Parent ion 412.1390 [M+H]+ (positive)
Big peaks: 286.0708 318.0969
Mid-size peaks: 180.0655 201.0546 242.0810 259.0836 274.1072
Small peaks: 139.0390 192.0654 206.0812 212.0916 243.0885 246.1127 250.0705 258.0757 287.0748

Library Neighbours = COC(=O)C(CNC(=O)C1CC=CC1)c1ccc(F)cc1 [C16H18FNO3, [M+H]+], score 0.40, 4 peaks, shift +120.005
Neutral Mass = 411.1318
Candidate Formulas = C10H28Cl2N7O4P (-0.1 ppm), C22H21NO7 (-0.2 ppm), C15H23F6NO3S (+3.5 ppm), C14H19FN9O3P (-3.7 ppm), C16H22F4N3O3P (-4.3 ppm); 81 CHNOPSFCl formulas within 5 ppm
Formula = C22H21NO7
Precursor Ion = C22H22NO7+
Groups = ester, amide, methoxy, benzene ring, furan
Smiles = COC(=O)c1cc(OC)c(OC)cc1NC(=O)c1ccoc1COc1ccccc1
Instrument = Orbitrap ID-X
Collision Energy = NCE 20
